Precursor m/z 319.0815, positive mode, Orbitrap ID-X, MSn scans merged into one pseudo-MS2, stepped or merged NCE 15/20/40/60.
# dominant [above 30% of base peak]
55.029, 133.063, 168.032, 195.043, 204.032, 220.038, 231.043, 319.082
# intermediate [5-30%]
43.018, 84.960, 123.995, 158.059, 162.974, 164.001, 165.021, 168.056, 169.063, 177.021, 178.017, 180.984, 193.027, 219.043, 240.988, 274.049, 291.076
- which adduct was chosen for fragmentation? [M+H]+
- If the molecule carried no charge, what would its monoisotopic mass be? 318.0744
- What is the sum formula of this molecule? C12H11ClN8O
- Give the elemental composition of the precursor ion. C12H12ClN8O+
- In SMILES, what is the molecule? n1ncn(CCC(=O)Nc2cc(Cl)ccc2-n2cncn2)n1
